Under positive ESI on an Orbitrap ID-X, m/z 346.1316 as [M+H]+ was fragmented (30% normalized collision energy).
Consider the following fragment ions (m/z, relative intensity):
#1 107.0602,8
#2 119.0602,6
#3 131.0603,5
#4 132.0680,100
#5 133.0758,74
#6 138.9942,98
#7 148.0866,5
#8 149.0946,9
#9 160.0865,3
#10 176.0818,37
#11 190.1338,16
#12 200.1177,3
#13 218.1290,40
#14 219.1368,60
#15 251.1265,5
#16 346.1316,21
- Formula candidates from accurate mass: C18H20ClN3O2 (-0.2 ppm), C16H16FN5O3 (+1.8 ppm), C12H21F2NO8 (+2.3 ppm), C14H21FN3O4P (-3.0 ppm), C10H17FN9O2P (+4.7 ppm); 28 CHNOPSFCl formulas within 5 ppm
- Proposed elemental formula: C18H20ClN3O2
- Annotate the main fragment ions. 218.1290 C12H16N3O+, 190.1338 C11H16N3+, 176.0818 C9H10N3O+, 133.0758 C8H9N2+, 132.0680 C8H8N2+
- Equivalents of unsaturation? 10
- Annotated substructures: amide, benzene ring, pyridine, aryl chloride
- Any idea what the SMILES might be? CC(C)(Oc1ccc(Cl)cc1)C(=O)NC1CN(c2ccccn2)C1
